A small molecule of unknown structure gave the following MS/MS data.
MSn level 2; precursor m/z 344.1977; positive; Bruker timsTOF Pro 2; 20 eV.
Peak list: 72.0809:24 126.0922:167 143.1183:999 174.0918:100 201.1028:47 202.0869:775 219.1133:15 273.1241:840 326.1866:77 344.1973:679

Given [M+H]+, one obtains M = 344.1977 - 1.0073 = 343.1904 Da.
Q: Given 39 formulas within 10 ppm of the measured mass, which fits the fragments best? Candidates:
C11H27ClFN7O2 +1.6 ppm, 88%
C10H27FN7O3P +2.1 ppm, 95%
C19H25N3O3 +2.4 ppm, 95%
C9H23F2N9O3 +3.6 ppm, 95%
Rather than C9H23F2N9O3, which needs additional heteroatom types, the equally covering C19H25N3O3 is selected (+2.4 ppm, RDBE 9).
Given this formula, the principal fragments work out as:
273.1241 C15H17N2O3+, loss of pyrrolidine (C4H9N)
202.0869 C12H12NO2+, loss of C7H14N2O
174.0918 C11H12NO+, loss of C8H14N2O2
143.1183 C7H15N2O+, loss of C12H11NO2
126.0922 C7H12NO+, loss of C12H14N2O2
Matched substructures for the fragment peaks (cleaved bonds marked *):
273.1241 *C(=O)CCNC(=O)CCC1Cc2ccccc2NC1=O
202.0869 *C(=O)CCC1Cc2ccccc2NC1=O
174.0918 *CCC1Cc2ccccc2NC1=O
143.1183 *NCCC(=O)N1CCCC1
Name: 3-(2-oxo-1,2,3,4-tetrahydroquinolin-3-yl)-N-[3-oxo-3-(pyrrolidin-1-yl)propyl]propanamide; Formula: C19H25N3O3; SMILES: C1CCN(C(=O)CCNC(=O)CCC2Cc3ccccc3NC2=O)C1
